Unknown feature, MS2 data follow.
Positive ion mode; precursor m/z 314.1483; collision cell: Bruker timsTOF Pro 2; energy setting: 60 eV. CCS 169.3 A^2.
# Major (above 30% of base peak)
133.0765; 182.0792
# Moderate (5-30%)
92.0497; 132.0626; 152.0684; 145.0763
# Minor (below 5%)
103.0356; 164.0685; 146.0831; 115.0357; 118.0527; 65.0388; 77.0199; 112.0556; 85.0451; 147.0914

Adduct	[M+H]+
Neutral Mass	313.1402
Precursor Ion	C15H19F3N3O+
Fragments	182.0792 C7H11F3NO+, 152.0684 C6H9F3N+, 133.0765 C8H9N2+, 132.0626 C6H8F2N+, 92.0497 C6H6N+
Formula	C15H18F3N3O
Rdbe	7
Groups	alcohol, tertiary amine, pyridine, piperidine, imidazole, trifluoromethyl
Smiles	Cc1ccc2ncc(CN3CCC(O)(C(F)(F)F)CC3)n2c1
Name	1-({6-methylimidazo[1,2-a]pyridin-3-yl}methyl)-4-(trifluoromethyl)piperidin-4-ol
